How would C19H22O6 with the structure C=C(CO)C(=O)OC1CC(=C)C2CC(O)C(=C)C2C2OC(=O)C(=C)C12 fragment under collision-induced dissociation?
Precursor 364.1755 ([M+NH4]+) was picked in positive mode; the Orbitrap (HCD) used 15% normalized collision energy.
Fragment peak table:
strong (>30%): 245.118 227.107 199.112
medium (5-30%): 346.165 217.123 181.101 171.117 131.086 57.070
